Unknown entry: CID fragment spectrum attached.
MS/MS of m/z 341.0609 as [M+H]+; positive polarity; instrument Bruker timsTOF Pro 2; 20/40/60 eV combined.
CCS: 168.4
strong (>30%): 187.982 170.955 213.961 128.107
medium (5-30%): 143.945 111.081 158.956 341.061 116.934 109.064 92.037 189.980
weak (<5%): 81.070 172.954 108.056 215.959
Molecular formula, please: C13H17BrN4O2
Functional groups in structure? urea; pyrimidine; aryl bromide
Resolved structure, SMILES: O=C(NCc1ncc(Br)cn1)NC1CC12CCOCC2
